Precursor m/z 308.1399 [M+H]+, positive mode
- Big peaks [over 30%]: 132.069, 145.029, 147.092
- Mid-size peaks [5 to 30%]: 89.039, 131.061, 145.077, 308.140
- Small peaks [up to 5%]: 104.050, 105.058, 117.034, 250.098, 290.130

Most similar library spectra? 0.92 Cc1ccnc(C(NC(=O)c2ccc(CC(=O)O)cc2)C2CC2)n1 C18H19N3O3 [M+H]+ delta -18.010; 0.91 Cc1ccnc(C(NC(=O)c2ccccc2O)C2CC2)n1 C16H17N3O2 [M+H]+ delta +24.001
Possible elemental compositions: C9H19FN7O2P (+1.4 ppm), C18H17N3O2 (+1.8 ppm), C10H18F5N3O2 (+2.3 ppm), C8H18FN9OS (-4.2 ppm); 31 CHNOPSFCl formulas within 10 ppm
Provide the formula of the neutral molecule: C18H17N3O2
Note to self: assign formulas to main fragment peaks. 147.092 C9H11N2+, 145.077 C9H9N2+, 145.029 C9H5O2+, 132.069 C8H8N2+, 131.061 C8H7N2+, 89.039 C7H5+
Write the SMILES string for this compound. Cc1ccnc(C(NC(=O)c2coc3ccccc23)C2CC2)n1
Which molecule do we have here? N-[cyclopropyl(4-methylpyrimidin-2-yl)methyl]-1-benzofuran-3-carboxamide
Instrument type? Bruker timsTOF Pro 2
Energy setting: 20/40/60 eV combined
Collision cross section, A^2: 173.6
